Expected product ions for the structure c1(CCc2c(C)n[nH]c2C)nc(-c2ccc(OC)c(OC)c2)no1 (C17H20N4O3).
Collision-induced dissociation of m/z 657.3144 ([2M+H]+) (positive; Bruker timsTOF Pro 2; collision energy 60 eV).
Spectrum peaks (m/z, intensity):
peak_list = [(109.0771, 100, "C6H9N2+"), (151.0876, 13), (179.0825, 8, "C9H11N2O2+")]
